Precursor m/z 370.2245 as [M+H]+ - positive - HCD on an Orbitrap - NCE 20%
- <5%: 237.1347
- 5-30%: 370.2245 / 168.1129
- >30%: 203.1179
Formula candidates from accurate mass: C14H33Cl2N7 (-0.6 ppm), C17H28FN5O3 (-1.1 ppm), C20H27N5O2 (+2.0 ppm), C12H32ClN9S (-4.8 ppm); 17 CHNOPSFCl formulas within 5 ppm. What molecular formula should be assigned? C20H27N5O2. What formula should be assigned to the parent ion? C20H28N5O2+. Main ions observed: 237.1347 C11H17N4O2+; 203.1179 C12H15N2O+; 168.1129 C8H14N3O+. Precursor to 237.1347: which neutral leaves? C9H11N. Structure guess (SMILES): Cc1noc(C2CCCN(C(=O)NCCN3CCc4ccccc4C3)C2)n1.
